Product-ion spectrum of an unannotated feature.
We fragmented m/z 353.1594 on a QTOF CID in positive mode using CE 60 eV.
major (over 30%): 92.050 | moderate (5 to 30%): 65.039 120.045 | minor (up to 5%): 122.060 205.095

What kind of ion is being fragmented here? [M+H]+
Parent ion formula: C17H20F3N4O+
Interpreted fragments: 120.045 C7H6NO+, 92.050 C6H6N+, 65.039 C5H5+
Going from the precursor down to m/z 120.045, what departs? C10H14F3N3
So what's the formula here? C17H19F3N4O
Rings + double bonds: 9
Structure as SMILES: Cc1ncccc1C(=O)N1CCCC(c2nc(C(F)(F)F)cn2C)C1
Compound: 2-methyl-3-{3-[1-methyl-4-(trifluoromethyl)-1H-imidazol-2-yl]piperidine-1-carbonyl}pyridine
